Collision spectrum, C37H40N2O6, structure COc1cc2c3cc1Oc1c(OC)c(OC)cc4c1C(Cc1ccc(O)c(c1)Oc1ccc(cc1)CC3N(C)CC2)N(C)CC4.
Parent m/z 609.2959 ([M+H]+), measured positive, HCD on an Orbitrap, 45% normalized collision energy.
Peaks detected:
	176.107 999
	174.092 863
	58.065 703
	192.103 485
	199.076 453
	381.182 418
	213.092 386
	222.114 363
	225.092 317
	175.100 297
	227.107 273
	206.082 272
